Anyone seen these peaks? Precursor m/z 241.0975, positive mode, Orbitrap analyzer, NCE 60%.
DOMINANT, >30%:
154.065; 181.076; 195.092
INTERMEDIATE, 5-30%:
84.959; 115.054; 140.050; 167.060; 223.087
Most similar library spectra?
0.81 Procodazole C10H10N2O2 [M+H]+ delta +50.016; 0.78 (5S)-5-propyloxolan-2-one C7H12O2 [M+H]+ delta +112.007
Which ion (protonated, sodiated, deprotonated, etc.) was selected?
[M+H]+
MolecularFormula:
C14H12N2O2
Which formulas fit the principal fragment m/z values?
223.087 C14H11N2O+, 195.092 C13H11N2+, 181.076 C12H9N2+, 167.060 C11H7N2+
NEUTRAL_LOSSES:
H2O (water) to 223.087; CH2O2 (formic acid (or H2O + CO)) to 195.092; C2H4O2 (acetic acid) to 181.076
To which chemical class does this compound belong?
Harmala alkaloids
Assign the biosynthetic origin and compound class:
Alkaloids; Tryptophan alkaloids; Carboline alkaloids
Compound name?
3-(9H-pyrido(3,4-b)indol-1-yl)propanoic acid
Propose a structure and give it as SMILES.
OC(=O)CCc1nccc2c1[nH]c1ccccc12
